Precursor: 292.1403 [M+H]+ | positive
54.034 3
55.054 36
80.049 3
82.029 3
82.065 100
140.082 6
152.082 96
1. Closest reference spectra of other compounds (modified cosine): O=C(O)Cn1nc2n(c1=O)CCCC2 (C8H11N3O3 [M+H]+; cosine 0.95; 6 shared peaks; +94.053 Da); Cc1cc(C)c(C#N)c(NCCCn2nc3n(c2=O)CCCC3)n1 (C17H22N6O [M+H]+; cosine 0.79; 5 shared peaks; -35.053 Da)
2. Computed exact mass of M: 291.1331
3. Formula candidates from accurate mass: C13H17N5O3 (-0.4 ppm), C9H21F3N3O2P (+2.3 ppm), C8H18ClN9O (+2.5 ppm), C12H21NO7 (+4.2 ppm), C10H18FN5O4 (-4.3 ppm); 10 CHNOPSFCl formulas within 5 ppm
4. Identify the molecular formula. C13H17N5O3
5. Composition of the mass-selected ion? C13H18N5O3+
6. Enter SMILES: Cc1noc(C)c1NC(=O)Cn1nc2n(c1=O)CCCC2
7. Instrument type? Orbitrap ID-X
8. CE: 60% (normalized)
